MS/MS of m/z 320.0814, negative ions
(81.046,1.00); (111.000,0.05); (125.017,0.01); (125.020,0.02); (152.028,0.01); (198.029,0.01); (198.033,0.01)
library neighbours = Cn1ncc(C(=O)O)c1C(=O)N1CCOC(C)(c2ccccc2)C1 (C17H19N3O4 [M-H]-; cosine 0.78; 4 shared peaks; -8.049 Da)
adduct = [M-H]-
formula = C15H16ClN3O3
fragments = 111.000 C6H4Cl-, 81.046 C4H5N2-
rdbe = 9
groups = carboxylic acid, amide, benzene ring, pyrazole, aryl chloride
smiles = Cc1cnn(CC(=O)N(CC(=O)O)Cc2ccc(Cl)cc2)c1
instrument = Bruker timsTOF Pro 2
collision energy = 60 eV
ccs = 180.4
